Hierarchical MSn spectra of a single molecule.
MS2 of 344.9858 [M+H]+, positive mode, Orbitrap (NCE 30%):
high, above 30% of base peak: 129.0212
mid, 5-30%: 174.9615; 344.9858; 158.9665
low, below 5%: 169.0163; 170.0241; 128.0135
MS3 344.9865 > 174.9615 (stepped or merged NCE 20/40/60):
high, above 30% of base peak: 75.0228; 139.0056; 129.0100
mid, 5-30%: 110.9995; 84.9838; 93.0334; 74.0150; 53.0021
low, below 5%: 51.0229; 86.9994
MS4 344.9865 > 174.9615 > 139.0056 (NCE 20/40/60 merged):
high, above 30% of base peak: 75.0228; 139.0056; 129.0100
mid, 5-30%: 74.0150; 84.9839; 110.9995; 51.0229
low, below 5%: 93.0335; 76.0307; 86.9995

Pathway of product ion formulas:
C13H11Cl2N2O3S+ -(C7H7ClN2O)-> C6H4ClO2S+
{"formula": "C13H10Cl2N2O3S", "smiles": "N(C(=O)CS(=O)(=O)c1ccc(Cl)cc1)c1ccc(Cl)cn1"}
